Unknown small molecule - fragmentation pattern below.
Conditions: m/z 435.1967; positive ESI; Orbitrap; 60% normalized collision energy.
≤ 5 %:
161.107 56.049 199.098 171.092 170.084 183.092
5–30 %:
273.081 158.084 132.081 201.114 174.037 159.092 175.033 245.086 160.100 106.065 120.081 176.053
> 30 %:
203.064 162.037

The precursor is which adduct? [M+H]+
Elemental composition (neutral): C23H26N6OS
Proposed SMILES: Cc1ccc(N2CCn3c(SCC(=O)N4CCN(c5ccccc5)CC4)nnc32)cc1
